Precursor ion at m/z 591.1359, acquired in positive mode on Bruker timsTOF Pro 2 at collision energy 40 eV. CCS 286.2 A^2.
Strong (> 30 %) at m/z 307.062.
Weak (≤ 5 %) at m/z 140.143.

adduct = [2M+Na]+
formula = C14H12N4OS
fragments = 307.062 C14H12N4NaOS+
